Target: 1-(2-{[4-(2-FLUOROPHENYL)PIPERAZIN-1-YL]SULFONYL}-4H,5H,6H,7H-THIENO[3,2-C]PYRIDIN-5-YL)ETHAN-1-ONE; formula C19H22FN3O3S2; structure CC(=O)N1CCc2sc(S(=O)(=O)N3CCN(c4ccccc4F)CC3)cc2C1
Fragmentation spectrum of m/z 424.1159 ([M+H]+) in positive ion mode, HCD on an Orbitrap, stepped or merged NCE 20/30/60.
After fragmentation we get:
+++ [>30%] | 138.0710 [C8H9FN+], 179.0980 [C10H12FN2+], 180.1058, 424.1159 [C19H23FN3O3S2+]
++ [5-30%] | 56.0493 [C3H6N+], 243.0600 [C10H12FN2O2S+]
+ [<5%] | 74.0962 [C4H12N+], 177.0823 [C10H10FN2+]
